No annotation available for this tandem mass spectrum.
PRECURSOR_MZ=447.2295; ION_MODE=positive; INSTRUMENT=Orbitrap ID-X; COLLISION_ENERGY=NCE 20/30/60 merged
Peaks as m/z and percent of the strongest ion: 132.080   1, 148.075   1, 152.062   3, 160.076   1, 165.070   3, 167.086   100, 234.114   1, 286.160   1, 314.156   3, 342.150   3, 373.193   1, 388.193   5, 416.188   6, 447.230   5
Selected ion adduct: [M+H]+
Which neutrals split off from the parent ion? CH5N (methylamine) to 416.188
Formula: C27H30N2O4
Note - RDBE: 14
2D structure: CCOC(=O)C12CCCC=C1N(Cc1ccc(-c3ccccc3)cc1)C(=O)C2CC(=O)NC
Identify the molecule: Fumarate hydratase-IN-1
